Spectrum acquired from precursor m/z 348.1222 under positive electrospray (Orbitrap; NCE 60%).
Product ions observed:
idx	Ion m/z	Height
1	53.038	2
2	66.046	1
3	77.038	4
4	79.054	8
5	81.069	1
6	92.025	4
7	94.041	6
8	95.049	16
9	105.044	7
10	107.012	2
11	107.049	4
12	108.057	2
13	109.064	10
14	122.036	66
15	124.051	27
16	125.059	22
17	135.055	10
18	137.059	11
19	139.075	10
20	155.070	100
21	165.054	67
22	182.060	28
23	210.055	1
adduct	[M+H]+
fragments	182.060 C12H8NO+; 165.054 C9H9O3+; 125.059 C7H9O2+; 124.051 C7H8O2+; 122.036 C7H6O2+
diagnostic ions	77.038 = phenyl
formula	C21H17NO4
rdbe	14
groups	amide, methoxy, benzene ring, furan
smiles	COc1cc(OC)cc(C(=O)Nc2ccc3c(c2)oc2ccccc23)c1
